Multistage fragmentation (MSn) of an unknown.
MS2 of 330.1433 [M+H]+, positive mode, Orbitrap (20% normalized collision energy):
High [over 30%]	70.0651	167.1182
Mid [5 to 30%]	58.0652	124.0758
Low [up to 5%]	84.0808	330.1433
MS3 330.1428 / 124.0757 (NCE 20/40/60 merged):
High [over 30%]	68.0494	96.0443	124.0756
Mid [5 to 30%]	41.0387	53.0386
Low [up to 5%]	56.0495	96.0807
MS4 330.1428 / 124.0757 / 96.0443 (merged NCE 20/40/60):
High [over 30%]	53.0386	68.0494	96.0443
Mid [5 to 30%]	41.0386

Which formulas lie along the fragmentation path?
C15H19F3N3O2+, minus C8H9F3N2O gives C7H10NO+, minus C2H4 gives C5H6NO+
{"formula": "C15H18F3N3O2", "smiles": "CN1CC(CN2CC(Oc3ccnc(C(F)(F)F)c3)C2)CC1=O"}
